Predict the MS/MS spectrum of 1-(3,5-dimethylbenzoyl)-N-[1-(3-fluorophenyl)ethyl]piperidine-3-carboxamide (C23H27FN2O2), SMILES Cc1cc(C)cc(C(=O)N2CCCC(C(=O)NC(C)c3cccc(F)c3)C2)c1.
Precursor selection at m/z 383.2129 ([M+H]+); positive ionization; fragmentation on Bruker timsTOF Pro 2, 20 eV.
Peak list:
mass/charge | norm. int.
111.092 | 12
123.061 | 5
133.065 | 41
233.145 | 3
243.150 | 4
244.134 | 41
261.161 | 24
383.214 | 100
CCS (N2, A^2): 202.3
